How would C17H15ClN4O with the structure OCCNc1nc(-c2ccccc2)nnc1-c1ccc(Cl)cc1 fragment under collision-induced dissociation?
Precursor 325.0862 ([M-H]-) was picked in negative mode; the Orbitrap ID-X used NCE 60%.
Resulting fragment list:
55.030 = 39%
102.034 = 52%
104.050 = 33%
135.000 = 76%
150.011 = 46%
268.063 = 100% (C15H11ClN3-)
281.059 = 75% (C15H10ClN4-)
295.074 = 43% (C16H12ClN4-)
